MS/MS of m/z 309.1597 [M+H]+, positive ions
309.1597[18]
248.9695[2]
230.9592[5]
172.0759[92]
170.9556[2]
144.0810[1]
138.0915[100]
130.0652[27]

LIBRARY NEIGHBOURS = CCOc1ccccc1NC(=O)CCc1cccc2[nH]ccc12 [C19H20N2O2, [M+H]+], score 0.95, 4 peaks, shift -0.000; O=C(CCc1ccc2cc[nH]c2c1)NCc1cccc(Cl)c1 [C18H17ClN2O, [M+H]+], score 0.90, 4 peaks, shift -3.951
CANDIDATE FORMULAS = C19H20N2O2 (-0.2 ppm), C11H22ClFN6O (-1.1 ppm), C14H20F4N2O (+4.0 ppm); 14 CHNOPSFCl formulas within 5 ppm
FORMULA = C19H20N2O2
NAME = 3-(1H-INDOL-4-YL)-N-(2-METHOXY-5-METHYLPHENYL)PROPANAMIDE
SMILES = COc1ccc(C)cc1NC(=O)CCc1cccc2[nH]ccc12
INSTRUMENT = Orbitrap ID-X
COLLISION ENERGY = NCE 15%
